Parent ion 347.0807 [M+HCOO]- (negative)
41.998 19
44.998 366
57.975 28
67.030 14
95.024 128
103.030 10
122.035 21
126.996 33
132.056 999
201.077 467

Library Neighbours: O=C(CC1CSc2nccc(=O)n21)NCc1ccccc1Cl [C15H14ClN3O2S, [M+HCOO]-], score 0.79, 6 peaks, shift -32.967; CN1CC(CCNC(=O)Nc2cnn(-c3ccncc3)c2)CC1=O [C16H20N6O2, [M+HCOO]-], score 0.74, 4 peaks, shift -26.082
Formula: C14H14N4O2S
Smiles: O=C(CC1CSc2nccc(=O)n21)NCc1cccnc1
Instrument: Orbitrap ID-X
Collision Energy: NCE 60
